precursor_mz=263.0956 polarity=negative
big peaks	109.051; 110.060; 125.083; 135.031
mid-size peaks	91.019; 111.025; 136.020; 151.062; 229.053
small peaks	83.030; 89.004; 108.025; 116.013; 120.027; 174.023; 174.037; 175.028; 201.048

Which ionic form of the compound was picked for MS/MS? [M-H]-
What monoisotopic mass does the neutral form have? 264.1023
Formula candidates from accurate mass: C7H16F4N4S (-1.2 ppm), C12H13FN4O2 (+2.4 ppm), C11H18ClFN2O2 (-4.6 ppm), C12H16N4OS (-6.1 ppm); 20 CHNOPSFCl formulas within 10 ppm
Elemental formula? C12H13FN4O2
Assign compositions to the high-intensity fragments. 229.053 C11H6FN4O-, 135.031 C5H3N4O-, 125.083 C5H9N4-, 110.060 C6H8NO-, 109.051 C4H5N4-
Give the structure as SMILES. CC(C)c1nnc(NC(=O)c2cc(F)ccc2O)[nH]1
Proposed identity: 5-fluoro-2-hydroxy-N-[5-(propan-2-yl)-4H-1,2,4-triazol-3-yl]benzamide
Instrument: Bruker timsTOF Pro 2
Which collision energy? 60 eV
CCS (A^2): 158.6
